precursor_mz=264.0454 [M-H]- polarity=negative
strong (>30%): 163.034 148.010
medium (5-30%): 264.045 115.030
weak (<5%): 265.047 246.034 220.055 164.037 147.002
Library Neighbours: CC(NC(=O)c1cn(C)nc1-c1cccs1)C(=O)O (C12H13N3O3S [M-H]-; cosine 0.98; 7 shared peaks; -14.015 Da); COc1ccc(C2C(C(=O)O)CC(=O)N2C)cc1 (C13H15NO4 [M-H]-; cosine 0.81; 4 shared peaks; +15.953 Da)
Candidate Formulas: C11H11N3O3S (+2.1 ppm), C6H6F3N7O2 (-3.1 ppm), C12H4FN7 (+5.5 ppm), C6H11F4N3O2S (+7.0 ppm), C11H14ClF2NS (+8.8 ppm); 33 CHNOPSFCl formulas within 10 ppm
Formula: C11H11N3O3S
Precursor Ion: C11H10N3O3S-
Fragments: 246.034 C11H8N3O2S-, 220.055 C10H10N3OS-, 163.034 C8H7N2S-, 148.010 C7H4N2S-, 147.002 C7H3N2S-
Smiles: Cn1cc(C(=O)NCC(=O)O)c(-c2cccs2)n1
Instrument: Bruker timsTOF Pro 2
Collision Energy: 20/40/60 eV combined
Ccs: 169.3
